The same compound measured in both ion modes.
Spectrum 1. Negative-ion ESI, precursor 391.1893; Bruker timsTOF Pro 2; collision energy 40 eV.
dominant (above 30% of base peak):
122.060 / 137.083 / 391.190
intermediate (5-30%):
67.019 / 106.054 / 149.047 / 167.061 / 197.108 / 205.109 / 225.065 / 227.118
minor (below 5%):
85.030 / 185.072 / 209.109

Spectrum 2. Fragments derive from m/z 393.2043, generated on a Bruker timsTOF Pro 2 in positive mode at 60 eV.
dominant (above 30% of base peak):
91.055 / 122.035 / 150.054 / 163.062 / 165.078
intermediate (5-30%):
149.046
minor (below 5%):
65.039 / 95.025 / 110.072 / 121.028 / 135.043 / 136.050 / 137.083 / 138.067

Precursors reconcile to 392.1966 from 391.1893 as [M-H]-, 392.1970 from 393.2043 as [M+H]+.
1. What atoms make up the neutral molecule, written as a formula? C21H24N6O2
2. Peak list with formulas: from the [M-H]- precursor, 197.108 C13H13N2-; 167.061 C11H7N2-; 137.083 C6H9N4-; 122.060 C7H8NO-; 106.054 C6H6N2-
3. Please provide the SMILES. N(C)(C)c1ncc(NC(=O)C2CCOC2c2cnn(Cc3ccccc3)c2)cn1
4. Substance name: (2S,3S)-2-(1-benzyl-1H-pyrazol-4-yl)-N-[2-(dimethylamino)pyrimidin-5-yl]oxolane-3-carboxamide
